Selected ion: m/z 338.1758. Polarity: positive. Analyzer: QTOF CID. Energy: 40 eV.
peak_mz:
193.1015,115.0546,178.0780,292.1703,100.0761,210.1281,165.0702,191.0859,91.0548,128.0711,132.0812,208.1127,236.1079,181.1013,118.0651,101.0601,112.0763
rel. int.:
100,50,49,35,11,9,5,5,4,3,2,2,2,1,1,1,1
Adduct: [M+H]+
Neutral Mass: 337.1678
Formula: C21H23NO3
Precursor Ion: C21H24NO3+
Diagnostic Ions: 91.0548 = benzyl/tropylium
Smiles: CC(CC(=O)O)CC(=O)N1Cc2ccccc2C(c2ccccc2)C1
